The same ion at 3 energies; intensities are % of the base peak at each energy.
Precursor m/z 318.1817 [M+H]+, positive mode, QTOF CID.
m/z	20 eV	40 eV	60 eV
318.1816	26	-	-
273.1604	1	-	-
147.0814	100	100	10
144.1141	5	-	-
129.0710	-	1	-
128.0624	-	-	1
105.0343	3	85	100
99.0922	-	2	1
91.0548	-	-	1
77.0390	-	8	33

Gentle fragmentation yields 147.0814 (C10H11O+) as the main ion, while stronger fragmentation makes 105.0343 (C7H5O+) the main ion.
fragments: 147.0814 C10H11O+, 105.0343 C7H5O+, 77.0390 C6H5+
formula: C17H23N3O3
smiles: NC(=O)CN1CCN(C(=O)C2(c3ccccc3)CCCO2)CC1
name: 2-[4-(2-phenyloxolane-2-carbonyl)piperazin-1-yl]acetamide
